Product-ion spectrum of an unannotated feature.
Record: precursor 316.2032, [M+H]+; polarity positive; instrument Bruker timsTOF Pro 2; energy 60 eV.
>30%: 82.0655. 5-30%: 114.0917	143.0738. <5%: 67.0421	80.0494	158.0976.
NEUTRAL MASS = 315.1947
PRECURSOR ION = C18H26N3O2+
FRAGMENTS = 143.0738 C10H9N+; 114.0917 C6H12NO+; 82.0655 C5H8N+
FORMULA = C18H25N3O2
RDBE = 8
GROUPS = amide, methoxy, tertiary amine, benzene ring, indole, pyrrolidine
SMILES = COC1CC(C(=O)NCCc2c[nH]c3cccc(C)c23)N(C)C1
